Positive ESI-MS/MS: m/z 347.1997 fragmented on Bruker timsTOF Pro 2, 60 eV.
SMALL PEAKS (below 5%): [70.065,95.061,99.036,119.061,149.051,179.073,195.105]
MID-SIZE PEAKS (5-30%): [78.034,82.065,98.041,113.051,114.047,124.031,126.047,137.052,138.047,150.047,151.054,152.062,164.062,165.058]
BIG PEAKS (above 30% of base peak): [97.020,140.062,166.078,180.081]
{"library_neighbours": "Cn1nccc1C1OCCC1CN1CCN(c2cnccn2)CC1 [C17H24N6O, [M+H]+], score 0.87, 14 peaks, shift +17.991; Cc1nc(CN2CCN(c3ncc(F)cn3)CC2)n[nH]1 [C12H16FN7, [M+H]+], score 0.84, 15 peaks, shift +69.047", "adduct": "[M+H]+", "neutral_mass": "346.1917", "candidate_formulas": "C19H27ClN4 (0.0 ppm), C16H30N2O4S (-0.6 ppm), C17H23FN6O (+2.0 ppm), C16H27FN2O5 (+5.8 ppm); 37 CHNOPSFCl formulas within 10 ppm", "formula": "C17H23FN6O", "precursor_ion": "C17H24FN6O+", "fragments": "166.078 C8H9FN3+; 152.062 C7H7FN3+; 140.062 C6H7FN3+; 124.031 C5H3FN3+; 97.020 C4H2FN2+", "smiles": "Cn1nccc1C1OCCC1CN1CCN(c2ncc(F)cn2)CC1"}
